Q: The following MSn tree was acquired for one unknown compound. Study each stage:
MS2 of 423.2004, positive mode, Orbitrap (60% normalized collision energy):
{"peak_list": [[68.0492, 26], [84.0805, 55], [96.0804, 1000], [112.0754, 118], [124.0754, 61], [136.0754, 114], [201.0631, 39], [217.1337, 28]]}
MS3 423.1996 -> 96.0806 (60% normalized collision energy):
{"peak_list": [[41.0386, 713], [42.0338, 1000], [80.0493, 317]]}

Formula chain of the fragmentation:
C21H26F3N4O2+ -(C15H16F3N3O2)-> C6H10N+
Precursor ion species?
[M+H]+
Best-fit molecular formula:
C21H25F3N4O2
Compound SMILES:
COc1ccccc1NC(=O)CN1CCCC(N(C)c2ncccc2C(F)(F)F)C1
